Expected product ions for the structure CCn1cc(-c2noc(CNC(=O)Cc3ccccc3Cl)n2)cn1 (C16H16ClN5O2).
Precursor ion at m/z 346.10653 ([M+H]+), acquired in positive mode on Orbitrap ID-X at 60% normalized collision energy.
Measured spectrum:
**+++ (>30%)** 125.01486 [C7H6Cl+]
**++ (5-30%)** 94.03960 [C4H4N3+], 109.05050 [C4H5N4+], 122.07091, 137.08185 [C6H9N4+]
**+ (<5%)** 55.02886 [C2H3N2+], 82.03960 [C3H4N3+], 95.05996 [C5H7N2+], 96.06782 [C5H8N2+], 110.07082, 120.05521
